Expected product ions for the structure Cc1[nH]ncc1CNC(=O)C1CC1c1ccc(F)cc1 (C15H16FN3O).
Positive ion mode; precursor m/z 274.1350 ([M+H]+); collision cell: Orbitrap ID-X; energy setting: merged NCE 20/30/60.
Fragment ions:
Mass:
54.0336,66.0335,68.0491,83.0602,95.0601,109.0393,135.0602,149.0759,163.0553,274.1349
INTENSITY:
6,7,11,29,100,8,5,4,11,29
annotation:
C3H4N+,C4H4N+,C4H6N+,C4H7N2+,C5H7N2+,C5H5N2O+,C9H8F+,-,C10H8FO+,C15H17FN3O+
